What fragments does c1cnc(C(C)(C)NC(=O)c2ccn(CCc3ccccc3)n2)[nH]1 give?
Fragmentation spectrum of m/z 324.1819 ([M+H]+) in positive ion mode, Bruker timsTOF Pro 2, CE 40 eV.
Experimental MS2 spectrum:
109.076 -> 100 "C6H9N2+"
199.087 -> 35 "C12H11N2O+"
105.070 -> 19 "C8H9+"
69.045 -> 6 "C3H5N2+"
131.050 -> 3
